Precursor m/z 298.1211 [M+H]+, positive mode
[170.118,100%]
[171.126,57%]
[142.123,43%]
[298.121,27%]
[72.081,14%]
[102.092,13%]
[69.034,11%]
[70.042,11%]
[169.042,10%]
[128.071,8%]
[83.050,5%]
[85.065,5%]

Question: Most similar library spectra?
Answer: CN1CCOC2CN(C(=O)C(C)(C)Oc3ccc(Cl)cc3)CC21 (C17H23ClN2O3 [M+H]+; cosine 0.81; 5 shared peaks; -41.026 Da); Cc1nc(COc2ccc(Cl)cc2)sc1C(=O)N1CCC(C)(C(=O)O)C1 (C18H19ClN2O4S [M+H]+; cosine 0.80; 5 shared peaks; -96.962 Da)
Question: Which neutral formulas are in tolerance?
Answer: C15H20ClNO3 (+2.2 ppm), C13H19N3O3S (-3.0 ppm), C9H21ClN5O2P (+5.7 ppm), C13H17ClFN5 (-6.2 ppm); 32 CHNOPSFCl formulas within 10 ppm
Question: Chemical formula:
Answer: C15H20ClNO3
Question: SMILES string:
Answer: CC(C)(Oc1cccc(Cl)c1)C(=O)NCC1CCOC1
Question: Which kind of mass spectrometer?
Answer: Bruker timsTOF Pro 2
Question: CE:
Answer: 20/40/60 eV combined
Question: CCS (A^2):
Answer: 172.3
